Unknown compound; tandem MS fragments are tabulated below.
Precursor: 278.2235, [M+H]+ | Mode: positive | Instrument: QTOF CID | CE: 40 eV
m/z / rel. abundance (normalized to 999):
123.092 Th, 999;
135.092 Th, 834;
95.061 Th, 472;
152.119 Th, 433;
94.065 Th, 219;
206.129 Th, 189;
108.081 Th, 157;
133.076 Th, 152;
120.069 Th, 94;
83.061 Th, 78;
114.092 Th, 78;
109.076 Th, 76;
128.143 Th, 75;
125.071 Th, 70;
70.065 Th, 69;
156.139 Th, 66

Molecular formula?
C16H27N3O
Structure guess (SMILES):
CCCC(CCC)C(=O)N1CCC(c2cnn(C)c2)C1
